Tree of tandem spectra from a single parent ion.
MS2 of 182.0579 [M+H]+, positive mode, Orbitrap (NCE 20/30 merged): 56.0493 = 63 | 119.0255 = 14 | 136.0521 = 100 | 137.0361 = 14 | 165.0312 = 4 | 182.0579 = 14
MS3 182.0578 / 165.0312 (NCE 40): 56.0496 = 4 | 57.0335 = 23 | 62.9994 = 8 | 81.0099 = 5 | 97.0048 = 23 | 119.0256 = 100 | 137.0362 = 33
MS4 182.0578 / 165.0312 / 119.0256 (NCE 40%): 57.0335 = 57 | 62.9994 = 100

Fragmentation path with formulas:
C5H13NO4P+, minus H3N gives C5H10O4P+, minus CH2O2 gives C4H8O2P+
Neutral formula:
C5H12NO4P
Superclass/class:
Organic acids and derivatives > Carboxylic acids and derivatives > Amino acids, peptides, and analogues
Which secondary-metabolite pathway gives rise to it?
Amino acids and Peptides / Small peptides
What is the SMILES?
CP(=O)(O)CCC(N)C(=O)O
Identify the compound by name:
Phosphinothricin
